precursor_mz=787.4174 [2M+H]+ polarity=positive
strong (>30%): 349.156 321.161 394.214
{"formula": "C23H27N3O3", "fragments": "394.214 C23H28N3O3+, 349.156 C21H21N2O3+, 321.161 C20H21N2O2+", "rdbe": "12", "smiles": "CN(C)C(=O)C1(NC(=O)c2cncc(-c3ccc4c(c3)CCO4)c2)CCCCC1", "instrument": "Bruker timsTOF Pro 2", "collision_energy": "40 eV", "ccs": "288.3"}
